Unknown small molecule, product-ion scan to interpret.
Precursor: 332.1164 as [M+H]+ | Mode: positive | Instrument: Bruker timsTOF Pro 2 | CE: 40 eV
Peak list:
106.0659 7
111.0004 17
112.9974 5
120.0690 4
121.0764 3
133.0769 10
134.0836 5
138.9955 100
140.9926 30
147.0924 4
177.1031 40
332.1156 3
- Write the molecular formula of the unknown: C17H18ClN3O2
- Top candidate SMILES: O=C(NCc1cccc(N2CCOCC2)n1)c1ccc(Cl)cc1
- What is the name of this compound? 4-chloro-N-{[6-(morpholin-4-yl)pyridin-2-yl]methyl}benzamide
